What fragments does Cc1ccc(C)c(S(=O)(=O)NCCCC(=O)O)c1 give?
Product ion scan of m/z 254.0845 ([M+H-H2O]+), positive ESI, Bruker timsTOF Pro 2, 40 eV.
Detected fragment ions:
- +++ (30-100%): 105.0702 [C8H9+],79.0544,77.0385 [C6H5+]
- ++ (5-30%): 103.0545 [C8H7+]
Ion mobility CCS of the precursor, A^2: 154.4
